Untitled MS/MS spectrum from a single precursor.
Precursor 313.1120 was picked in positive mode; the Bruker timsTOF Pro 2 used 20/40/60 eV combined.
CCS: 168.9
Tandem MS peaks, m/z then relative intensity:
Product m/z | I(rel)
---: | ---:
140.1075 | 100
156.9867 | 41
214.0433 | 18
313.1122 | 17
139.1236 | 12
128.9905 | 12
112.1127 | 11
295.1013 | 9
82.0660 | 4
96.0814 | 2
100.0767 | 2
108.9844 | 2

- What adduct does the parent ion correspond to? [M+H]+
- Which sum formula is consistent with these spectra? C15H18ClFN2O2
- Tentative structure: CC(CNC(=O)c1cccc(F)c1Cl)N1CCCCC1=O
- Compound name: 2-chloro-3-fluoro-N-[2-(2-oxopiperidin-1-yl)propyl]benzamide
